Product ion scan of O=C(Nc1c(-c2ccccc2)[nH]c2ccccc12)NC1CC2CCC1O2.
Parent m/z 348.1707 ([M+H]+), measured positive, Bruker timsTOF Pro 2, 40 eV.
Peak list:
Strong: 114.092 [C6H12NO+], 209.108 [C14H13N2+] | Medium: 79.055 [C6H7+], 96.081 [C6H10N+], 97.066 [C6H9O+], 131.061 [C8H7N2+], 182.097, 192.082 [C14H10N+], 193.089 [C14H11N+], 207.092 [C14H11N2+], 217.077 [C15H9N2+], 235.087 [C15H11N2O+]
CCS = 184.0
